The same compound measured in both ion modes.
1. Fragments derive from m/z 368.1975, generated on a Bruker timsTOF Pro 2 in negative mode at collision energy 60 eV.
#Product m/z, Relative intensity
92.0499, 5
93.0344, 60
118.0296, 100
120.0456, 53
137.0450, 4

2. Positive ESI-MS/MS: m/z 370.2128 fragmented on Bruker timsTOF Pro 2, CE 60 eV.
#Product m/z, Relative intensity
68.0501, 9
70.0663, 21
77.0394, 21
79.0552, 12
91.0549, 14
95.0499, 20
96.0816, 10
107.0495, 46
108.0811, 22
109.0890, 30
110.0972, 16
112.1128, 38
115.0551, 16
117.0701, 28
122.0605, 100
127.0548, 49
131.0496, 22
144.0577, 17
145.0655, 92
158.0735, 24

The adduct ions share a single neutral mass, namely 369.2048 from 368.1975 as [M-H]-; 369.2055 from 370.2128 as [M+H]+.
- Empirical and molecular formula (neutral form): C21H27N3O3
- Determine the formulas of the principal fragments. from the [M+H]+ precursor, 145.0655 C10H9O+, 127.0548 C10H7+, 122.0605 C7H8NO+, 112.1128 C7H14N+, 107.0495 C7H7O+
- Connectivity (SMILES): Cc1noc(C)c1CC(=O)NC1CC2(CCN(C)CC2)Oc2ccccc21
